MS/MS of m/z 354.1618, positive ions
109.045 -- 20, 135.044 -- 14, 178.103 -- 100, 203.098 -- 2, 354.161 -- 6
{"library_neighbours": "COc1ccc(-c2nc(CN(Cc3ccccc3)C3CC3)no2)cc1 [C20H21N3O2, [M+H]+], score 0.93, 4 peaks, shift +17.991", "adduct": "[M+H]+", "formula": "C20H20FN3O2", "smiles": "COc1ccc(-c2nc(CN(Cc3ccccc3F)C3CC3)no2)cc1", "instrument": "Bruker timsTOF Pro 2", "collision_energy": "20 eV", "ccs": "182.8"}
